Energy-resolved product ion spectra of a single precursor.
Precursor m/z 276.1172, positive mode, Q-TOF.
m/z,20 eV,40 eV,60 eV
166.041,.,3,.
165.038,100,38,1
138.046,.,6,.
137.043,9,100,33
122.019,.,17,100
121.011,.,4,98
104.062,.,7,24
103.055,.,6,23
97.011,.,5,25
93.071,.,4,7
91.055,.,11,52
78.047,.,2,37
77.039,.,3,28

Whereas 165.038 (C9H9OS+) is the most intense fragment under gentle conditions, 122.019 (C7H6S+) prevails under harsh ones.
Q: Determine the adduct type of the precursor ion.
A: [M+H]+
Q: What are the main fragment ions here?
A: 165.038 C9H9OS+; 137.043 C8H9S+; 122.019 C7H6S+; 121.011 C7H5S+; 103.055 C8H7+; 91.055 C7H7+; 77.039 C6H5+
Q: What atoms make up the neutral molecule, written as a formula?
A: C14H17N3OS
Q: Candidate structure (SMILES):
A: CSc1ccc(C)c(C(=O)Nc2[nH]nc(C)c2C)c1
